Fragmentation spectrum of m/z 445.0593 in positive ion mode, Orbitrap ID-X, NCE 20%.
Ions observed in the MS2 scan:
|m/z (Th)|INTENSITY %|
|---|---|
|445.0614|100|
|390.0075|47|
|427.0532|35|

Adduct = [M+NH4]+
Neutral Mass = 427.0256
Precursor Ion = C16H17BrF3N6O+
Formula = C16H13BrF3N5O
Rdbe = 11
Groups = amide; nitrile; benzene ring; pyrazole; trifluoromethyl; aryl bromide
Smiles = N#CCNC(=O)c1nn2c(c1Br)NC(c1ccccc1)CC2C(F)(F)F
